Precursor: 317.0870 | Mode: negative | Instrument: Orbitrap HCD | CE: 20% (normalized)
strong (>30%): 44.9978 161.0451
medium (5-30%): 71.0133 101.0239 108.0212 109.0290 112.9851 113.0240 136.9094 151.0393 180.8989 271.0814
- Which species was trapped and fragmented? [M+HCOO]-
- Neutral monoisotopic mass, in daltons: 272.0896
- Formula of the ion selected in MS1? C13H17O9-
- Annotated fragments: 271.0814 C12H15O7-; 161.0451 C6H9O5-; 109.0290 C6H5O2-; 108.0212 C6H4O2-; 44.9978 CHO2-
- Suggest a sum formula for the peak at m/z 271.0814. C12H15O7-
- Neutral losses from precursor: CH2O2 (formic acid from the adduct) to 271.0814
- What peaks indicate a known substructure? 113.0240 = hexuronic-acid or hexose ring fragment
- Suggest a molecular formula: C12H16O7
- RDBE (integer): 5
- What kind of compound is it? Carbohydrates and carbohydrate conjugates
- Notes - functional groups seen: phenol; alcohol; glycoside; benzene ring
- Structure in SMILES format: O1C(CO)C(O)C(O)C(O)C1Oc1ccc(O)cc1
- Biological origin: Arctostaphylos uva-ursi, Pyrus communis and others
